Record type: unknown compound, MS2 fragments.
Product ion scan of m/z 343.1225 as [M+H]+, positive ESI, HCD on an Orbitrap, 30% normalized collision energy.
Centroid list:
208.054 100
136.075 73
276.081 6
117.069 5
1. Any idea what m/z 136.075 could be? C8H10NO+
2. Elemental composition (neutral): C17H18N4O2S
3. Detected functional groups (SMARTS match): amide, benzene ring, thiazole
4. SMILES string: CC(=O)Nc1ccc2nc(NC(=O)CCCn3cccc3)sc2c1
